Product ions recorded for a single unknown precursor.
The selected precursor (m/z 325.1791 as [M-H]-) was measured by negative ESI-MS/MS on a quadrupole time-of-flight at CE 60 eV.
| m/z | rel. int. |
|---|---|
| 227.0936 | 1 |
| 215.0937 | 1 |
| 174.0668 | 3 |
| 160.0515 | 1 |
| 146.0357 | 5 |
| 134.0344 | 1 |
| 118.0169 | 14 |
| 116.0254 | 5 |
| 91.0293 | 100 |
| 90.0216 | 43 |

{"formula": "C17H22N6O", "smiles": "c1[nH]c(C#N)cc1C(=O)NCC1CCCN(C)C1c1ccnn1C", "name": "5-cyano-N-{[(2R,3S)-1-methyl-2-(1-methyl-1H-pyrazol-5-yl)piperidin-3-yl]methyl}-1H-pyrrole-3-carboxamide"}
